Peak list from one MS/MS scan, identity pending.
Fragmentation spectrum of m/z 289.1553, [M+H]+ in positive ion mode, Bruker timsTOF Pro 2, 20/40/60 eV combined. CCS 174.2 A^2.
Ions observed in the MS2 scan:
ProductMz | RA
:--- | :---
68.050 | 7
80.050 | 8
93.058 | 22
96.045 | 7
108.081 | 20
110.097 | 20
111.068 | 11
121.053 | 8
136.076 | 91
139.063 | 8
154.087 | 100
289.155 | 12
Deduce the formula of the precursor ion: C16H21N2O3+
m/z 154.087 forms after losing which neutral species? C8H9NO
Give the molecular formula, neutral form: C16H20N2O3
Notes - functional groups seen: amide, methoxy, benzene ring
Report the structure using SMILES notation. COc1cc(NC(=O)c2cc[nH]c2C(C)C)cc(OC)c1
